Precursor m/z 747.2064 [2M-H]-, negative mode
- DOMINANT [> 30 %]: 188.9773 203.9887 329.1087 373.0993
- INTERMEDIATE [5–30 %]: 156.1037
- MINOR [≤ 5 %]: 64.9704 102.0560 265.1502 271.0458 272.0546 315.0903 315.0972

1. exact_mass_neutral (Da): 374.1067
2. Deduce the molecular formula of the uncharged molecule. C16H23ClN2O4S
3. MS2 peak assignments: 203.9887 C7H7ClNO2S-, 156.1037 C8H14NO2-
4. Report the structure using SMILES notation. CCN(CC(=O)O)C1CCN(S(=O)(=O)c2cccc(Cl)c2C)CC1
5. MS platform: Bruker timsTOF Pro 2
6. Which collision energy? 60 eV
7. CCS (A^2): 253.7
